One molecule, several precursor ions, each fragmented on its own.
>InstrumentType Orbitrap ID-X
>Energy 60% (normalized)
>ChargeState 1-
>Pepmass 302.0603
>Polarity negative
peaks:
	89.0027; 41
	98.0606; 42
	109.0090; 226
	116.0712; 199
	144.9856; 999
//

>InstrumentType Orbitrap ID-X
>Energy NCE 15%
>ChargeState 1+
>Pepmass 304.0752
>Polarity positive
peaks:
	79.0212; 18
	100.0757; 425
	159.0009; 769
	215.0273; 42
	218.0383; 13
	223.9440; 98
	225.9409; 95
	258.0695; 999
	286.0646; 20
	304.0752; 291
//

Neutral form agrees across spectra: 303.0676 from 302.0603 as [M-H]-; 303.0679 from 304.0752 as [M+H]+.
- Deduce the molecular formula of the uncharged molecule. C13H15ClFNO4
- Fragment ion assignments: from the [M-H]- precursor, 116.0712 C5H10NO2-; 109.0090 C6H2FO-; 98.0606 C5H8NO-; 89.0027 C6HO-
- Structural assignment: O=C(O)CCCN(C)C(=O)COc1ccc(F)cc1Cl
